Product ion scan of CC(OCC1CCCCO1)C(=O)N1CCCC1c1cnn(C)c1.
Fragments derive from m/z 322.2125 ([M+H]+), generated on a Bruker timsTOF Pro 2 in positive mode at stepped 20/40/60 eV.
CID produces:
# +++ > 30 %
70.0651	81.0698	99.0805	135.0922	143.1072	322.2133
# ++ 5–30 %
95.0604	240.1600
CCS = 178.3
